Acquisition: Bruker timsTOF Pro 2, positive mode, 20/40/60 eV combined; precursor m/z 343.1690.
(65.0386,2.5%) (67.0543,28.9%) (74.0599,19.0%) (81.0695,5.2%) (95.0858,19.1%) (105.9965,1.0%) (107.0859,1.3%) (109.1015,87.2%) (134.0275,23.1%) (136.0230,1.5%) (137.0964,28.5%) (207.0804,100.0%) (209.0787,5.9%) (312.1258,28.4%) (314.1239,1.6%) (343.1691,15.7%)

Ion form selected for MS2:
[M+H]+
Formula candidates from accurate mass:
C16H26N2O4S (+1.2 ppm), C13H24F2N2O6 (+4.3 ppm), C12H19F5N6 (+7.6 ppm); 53 CHNOPSFCl formulas within 10 ppm
Suggest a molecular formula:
C16H26N2O4S
Exercise: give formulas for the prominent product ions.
312.1258 C15H22NO4S+; 137.0964 C9H13O+; 134.0275 C4H8NO2S+; 109.1015 C8H13+; 95.0858 C7H11+; 81.0695 C6H9+; 74.0599 C3H8NO+; 67.0543 C5H7+
Functional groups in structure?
amide, sulfone
SMILES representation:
CNC(=O)CC1CS(=O)(=O)CCN1C(=O)CC1CC2CCC1C2
